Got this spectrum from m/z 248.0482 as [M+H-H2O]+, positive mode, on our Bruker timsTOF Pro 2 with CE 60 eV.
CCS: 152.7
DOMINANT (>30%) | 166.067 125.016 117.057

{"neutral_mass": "265.0506", "precursor_ion": "C13H11ClNO2+", "fragments": "166.067 C12H8N+, 125.016 C7H6Cl+, 117.057 C8H7N+", "diagnostic_ions": "125.016 = chlorobenzyl", "formula": "C13H12ClNO3", "rdbe": "8", "groups": "carboxylic acid; amide; benzene ring; aryl chloride", "smiles": "O=C(N1CCc2c(Cl)cccc21)C1(C(=O)O)CC1"}
